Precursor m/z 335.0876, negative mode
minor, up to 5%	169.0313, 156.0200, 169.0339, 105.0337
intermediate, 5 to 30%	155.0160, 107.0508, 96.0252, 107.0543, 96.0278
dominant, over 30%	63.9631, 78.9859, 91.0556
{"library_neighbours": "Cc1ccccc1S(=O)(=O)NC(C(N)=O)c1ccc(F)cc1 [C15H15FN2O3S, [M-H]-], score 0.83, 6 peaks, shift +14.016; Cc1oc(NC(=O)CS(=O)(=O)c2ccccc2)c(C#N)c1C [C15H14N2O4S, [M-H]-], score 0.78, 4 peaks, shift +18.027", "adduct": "[M-H]-", "formula": "C16H17FN2O3S", "fragments": "96.0252 C5H3FN-, 91.0556 C7H7-, 78.9859 CH3O2S-, 63.9631 O2S-", "smiles": "Cc1ccc(S(=O)(=O)CC(C)NC(=O)c2ccncc2F)cc1", "instrument": "Bruker timsTOF Pro 2", "collision_energy": "60 eV", "ccs": "170.2"}
